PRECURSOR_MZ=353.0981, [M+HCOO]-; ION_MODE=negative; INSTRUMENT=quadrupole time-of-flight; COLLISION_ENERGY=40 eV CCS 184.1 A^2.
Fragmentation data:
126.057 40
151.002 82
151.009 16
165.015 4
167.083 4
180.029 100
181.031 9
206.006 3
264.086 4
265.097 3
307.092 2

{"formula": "C15H17FN2O2S", "groups": "alcohol, urea, benzene ring, thiophene, aryl fluoride", "smiles": "O=C(NCc1cc2cc(F)ccc2s1)NCC1(CO)CC1"}
